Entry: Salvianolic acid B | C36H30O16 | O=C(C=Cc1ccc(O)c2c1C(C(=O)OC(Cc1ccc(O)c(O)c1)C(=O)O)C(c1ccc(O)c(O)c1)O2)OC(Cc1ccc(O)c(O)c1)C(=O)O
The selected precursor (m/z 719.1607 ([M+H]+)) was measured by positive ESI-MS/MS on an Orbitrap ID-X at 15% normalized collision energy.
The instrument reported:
m/z: 181.0491 Int.: 34 | m/z: 287.1278 Int.: 100 | m/z: 323.0552 Int.: 29 | m/z: 521.1072 Int.: 23
